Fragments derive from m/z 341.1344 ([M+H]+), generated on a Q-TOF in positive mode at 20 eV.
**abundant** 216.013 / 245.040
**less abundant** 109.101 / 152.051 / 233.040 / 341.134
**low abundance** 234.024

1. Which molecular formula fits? C16H21FN2O3S
2. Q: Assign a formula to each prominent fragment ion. 245.040 C9H10FN2O3S+, 216.013 C8H7FNO3S+, 109.101 C8H13+
3. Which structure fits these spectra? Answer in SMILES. CC(=O)Nc1cc(S(=O)(=O)N2CCC3CCCCC32)ccc1F
